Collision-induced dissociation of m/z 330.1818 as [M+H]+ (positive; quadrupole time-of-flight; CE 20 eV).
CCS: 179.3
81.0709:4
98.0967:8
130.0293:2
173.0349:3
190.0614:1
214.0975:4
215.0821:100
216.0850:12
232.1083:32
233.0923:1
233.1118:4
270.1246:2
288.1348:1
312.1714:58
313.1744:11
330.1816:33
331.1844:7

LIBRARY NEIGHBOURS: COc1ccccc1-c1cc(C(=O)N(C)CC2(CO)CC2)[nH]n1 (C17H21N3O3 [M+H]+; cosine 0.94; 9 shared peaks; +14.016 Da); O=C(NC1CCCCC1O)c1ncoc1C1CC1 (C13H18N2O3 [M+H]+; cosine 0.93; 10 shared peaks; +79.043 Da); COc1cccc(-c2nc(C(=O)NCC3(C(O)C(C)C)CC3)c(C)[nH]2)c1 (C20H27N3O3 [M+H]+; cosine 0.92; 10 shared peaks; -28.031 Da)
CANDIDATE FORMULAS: C18H23N3O3 (+1.8 ppm), C16H28NO4P (-3.3 ppm), C15H27ClF3NO (+3.6 ppm), C10H27N5O5S (+3.7 ppm), C12H24N7O2P (+4.9 ppm); 36 CHNOPSFCl formulas within 10 ppm
FORMULA: C18H23N3O3
PRECURSOR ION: C18H24N3O3+
NEUTRAL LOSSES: H2O (water) to 312.1714
SMILES: CC(C)n1nc(C(=O)NC2CCCCC2O)c2ccccc2c1=O
